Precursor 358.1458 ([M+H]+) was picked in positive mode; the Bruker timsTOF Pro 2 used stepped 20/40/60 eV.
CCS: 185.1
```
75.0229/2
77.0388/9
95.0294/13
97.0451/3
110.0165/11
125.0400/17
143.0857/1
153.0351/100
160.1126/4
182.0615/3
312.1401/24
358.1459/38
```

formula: C20H20FNO4
diagnostic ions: 77.0388 = phenyl
groups: carboxylic acid, amide, methoxy, benzene ring, piperidine, aryl fluoride
smiles: COc1cccc(C(=O)N2CCC(C(=O)O)(c3ccccc3)CC2)c1F
